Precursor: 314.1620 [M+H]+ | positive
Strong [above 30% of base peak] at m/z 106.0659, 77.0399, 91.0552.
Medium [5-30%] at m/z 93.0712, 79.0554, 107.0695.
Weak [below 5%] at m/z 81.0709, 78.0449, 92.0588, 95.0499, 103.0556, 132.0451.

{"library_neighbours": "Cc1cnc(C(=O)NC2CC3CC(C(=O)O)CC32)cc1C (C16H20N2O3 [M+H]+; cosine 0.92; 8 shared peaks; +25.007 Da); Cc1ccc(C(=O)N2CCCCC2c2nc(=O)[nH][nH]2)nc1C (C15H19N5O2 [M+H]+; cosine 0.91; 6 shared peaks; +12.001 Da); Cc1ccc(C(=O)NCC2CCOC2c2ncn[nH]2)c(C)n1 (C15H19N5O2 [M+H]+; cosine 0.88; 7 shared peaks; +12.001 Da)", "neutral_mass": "313.1539", "formula": "C16H19N5O2", "name": "N-{4-[(1H-1,2,3,4-tetrazol-5-yl)methyl]phenyl}-6-oxaspiro[2.5]octane-1-carboxamide", "smiles": "O=C(Nc1ccc(Cc2nnn[nH]2)cc1)C1CC12CCOCC2", "instrument": "Bruker timsTOF Pro 2", "collision_energy": "60 eV", "ccs": "182.2"}
